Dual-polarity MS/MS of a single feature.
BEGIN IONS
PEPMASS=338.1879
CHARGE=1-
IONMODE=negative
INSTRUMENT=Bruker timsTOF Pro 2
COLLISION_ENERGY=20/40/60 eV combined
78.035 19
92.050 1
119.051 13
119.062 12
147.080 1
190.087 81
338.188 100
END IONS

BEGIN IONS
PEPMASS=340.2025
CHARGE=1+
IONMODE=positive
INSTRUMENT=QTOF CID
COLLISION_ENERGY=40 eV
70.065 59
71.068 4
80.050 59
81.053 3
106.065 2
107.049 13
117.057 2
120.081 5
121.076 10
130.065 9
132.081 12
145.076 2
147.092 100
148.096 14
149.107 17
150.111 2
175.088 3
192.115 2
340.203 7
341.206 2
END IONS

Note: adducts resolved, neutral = 339.1952 from 338.1879 as [M-H]-; 339.1952 from 340.2025 as [M+H]+.
1. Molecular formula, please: C20H25N3O2
2. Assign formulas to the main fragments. from the [M-H]- precursor, 190.087 C11H12NO2-; 119.062 C7H7N2-; 119.051 C8H7O-; 78.035 C5H4N-
3. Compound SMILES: CC(CCc1ccc(O)cc1)NC(=O)N1CCCC1c1ccncc1
4. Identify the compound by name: N-[4-(4-hydroxyphenyl)butan-2-yl]-2-(pyridin-4-yl)pyrrolidine-1-carboxamide
